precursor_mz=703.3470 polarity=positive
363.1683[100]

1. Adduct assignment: [2M+Na]+
2. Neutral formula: C20H24N2O3
3. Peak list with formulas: 363.1683 C20H24N2NaO3+
4. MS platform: Bruker timsTOF Pro 2
5. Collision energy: 20 eV
6. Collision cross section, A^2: 265.7
